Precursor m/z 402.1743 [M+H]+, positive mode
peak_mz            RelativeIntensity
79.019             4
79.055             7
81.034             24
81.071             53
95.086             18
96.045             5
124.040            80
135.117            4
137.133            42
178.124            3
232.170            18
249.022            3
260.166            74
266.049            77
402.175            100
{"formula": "C22H27NO4S", "smiles": "CC1(C)C2CCC1(C)C(NC(=O)c1ccc(CS(=O)(=O)c3ccccc3)o1)C2", "name": "5-[(benzenesulfonyl)methyl]-N-{1,7,7-trimethylbicyclo[2.2.1]heptan-2-yl}furan-2-carboxamide", "instrument": "Bruker timsTOF Pro 2", "collision_energy": "20/40/60 eV combined", "ccs": "210.0"}
